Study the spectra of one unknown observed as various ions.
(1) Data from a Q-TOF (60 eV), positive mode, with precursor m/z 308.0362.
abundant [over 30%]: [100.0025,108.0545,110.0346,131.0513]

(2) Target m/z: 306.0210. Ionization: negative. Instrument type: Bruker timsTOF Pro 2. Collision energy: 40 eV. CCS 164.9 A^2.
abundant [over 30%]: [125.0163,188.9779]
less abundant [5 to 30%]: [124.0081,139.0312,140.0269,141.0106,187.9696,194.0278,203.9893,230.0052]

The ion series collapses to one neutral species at 307.0289 from 308.0362 as [M+H]+; 307.0283 from 306.0210 as [M-H]-.
Formula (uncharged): C11H14ClNO5S. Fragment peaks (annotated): from the [M+H]+ precursor, 100.0025 C3H2NO3+. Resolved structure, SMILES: COCC(NS(=O)(=O)c1ccc(Cl)c(C)c1)C(=O)O. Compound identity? 2-(4-chloro-3-methylbenzenesulfonamido)-3-methoxypropanoic acid.
